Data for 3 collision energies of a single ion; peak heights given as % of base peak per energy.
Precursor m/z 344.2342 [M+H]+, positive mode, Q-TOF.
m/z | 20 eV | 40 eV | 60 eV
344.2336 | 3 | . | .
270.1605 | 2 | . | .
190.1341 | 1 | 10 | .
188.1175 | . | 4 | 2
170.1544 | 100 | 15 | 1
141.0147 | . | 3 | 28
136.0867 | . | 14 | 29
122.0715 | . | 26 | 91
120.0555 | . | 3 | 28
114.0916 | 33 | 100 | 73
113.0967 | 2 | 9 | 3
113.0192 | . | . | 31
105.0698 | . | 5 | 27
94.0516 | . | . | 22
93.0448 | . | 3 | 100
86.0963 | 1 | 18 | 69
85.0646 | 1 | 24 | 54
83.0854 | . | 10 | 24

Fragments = 170.1544 C10H20NO+, 136.0867 C7H10N3+, 122.0715 C6H8N3+, 120.0555 C6H6N3+, 114.0916 C6H12NO+, 105.0698 C8H9+, 86.0963 C5H12N+, 85.0646 C5H9O+
Formula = C20H29N3O2
Name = N-ethyl-2,2-dimethyl-N-({3-[(2-methylphenyl)methyl]-1,2,4-oxadiazol-5-yl}methyl)oxan-4-amine
Smiles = CCN(Cc1nc(Cc2ccccc2C)no1)C1CCOC(C)(C)C1
